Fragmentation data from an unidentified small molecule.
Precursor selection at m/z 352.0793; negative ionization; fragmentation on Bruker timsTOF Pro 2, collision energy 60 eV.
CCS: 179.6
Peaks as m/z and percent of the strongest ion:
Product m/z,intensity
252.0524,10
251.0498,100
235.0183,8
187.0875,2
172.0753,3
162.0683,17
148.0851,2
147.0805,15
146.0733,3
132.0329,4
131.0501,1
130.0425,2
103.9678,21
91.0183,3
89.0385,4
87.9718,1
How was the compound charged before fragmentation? [M-H]-. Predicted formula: C15H19N3O3S2. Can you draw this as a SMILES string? CC(C)c1nnc(NS(=O)(=O)c2cccc3c2OC(C)(C)C3)s1.
